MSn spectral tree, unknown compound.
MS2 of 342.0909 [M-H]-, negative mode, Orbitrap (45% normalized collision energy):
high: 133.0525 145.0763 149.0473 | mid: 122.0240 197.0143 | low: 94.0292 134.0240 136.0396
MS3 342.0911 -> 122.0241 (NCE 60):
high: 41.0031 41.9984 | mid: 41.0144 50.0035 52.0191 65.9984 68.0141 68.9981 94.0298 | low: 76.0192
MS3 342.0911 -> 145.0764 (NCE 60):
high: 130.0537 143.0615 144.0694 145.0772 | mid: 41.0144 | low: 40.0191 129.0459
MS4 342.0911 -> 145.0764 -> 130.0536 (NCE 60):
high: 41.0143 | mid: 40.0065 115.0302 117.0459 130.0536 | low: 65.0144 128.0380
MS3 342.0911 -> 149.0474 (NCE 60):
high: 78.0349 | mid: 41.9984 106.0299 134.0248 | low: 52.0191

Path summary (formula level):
C17H16N3O3S- -(C8H7NO3S)-> C9H9N2- -(CH3)-> C8H6N2-
{"formula": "C17H17N3O3S", "smiles": "c1(C)cc2ncn(S(=O)(=O)c3ccc(NC(C)=O)cc3)c2cc1C"}
